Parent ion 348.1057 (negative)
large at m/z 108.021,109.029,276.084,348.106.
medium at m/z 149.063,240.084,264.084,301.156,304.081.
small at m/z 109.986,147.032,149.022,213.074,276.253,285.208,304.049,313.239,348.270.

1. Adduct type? [M-H]-
2. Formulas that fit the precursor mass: C18H17F2NO4 (+1.2 ppm), C14H19N7S2 (-3.9 ppm), C15H25Cl2N3S (-4.7 ppm), C17H15N7S (+5.8 ppm), C14H13F2N7O2 (+8.9 ppm); 82 CHNOPSFCl formulas within 10 ppm
3. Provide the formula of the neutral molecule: C18H17F2NO4
4. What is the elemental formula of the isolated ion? C18H16F2NO4-
5. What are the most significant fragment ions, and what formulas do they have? 304.081 C16H12F2NO3-, 276.084 C15H12F2NO2-, 240.084 C12H12F2NO2-, 147.032 C8H5NO2-, 109.029 C6H5O2-, 108.021 C6H4O2-
6. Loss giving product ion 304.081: C2H4O
7. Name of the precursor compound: N-{[4-(difluoromethoxy)phenyl]methyl}-3-methyl-2,3-dihydro-1,4-benzodioxine-2-carboxamide
8. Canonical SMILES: CC1Oc2ccccc2OC1C(=O)NCc1ccc(OC(F)F)cc1
9. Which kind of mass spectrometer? Bruker timsTOF Pro 2
10. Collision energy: 20 eV
11. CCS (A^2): 193.8
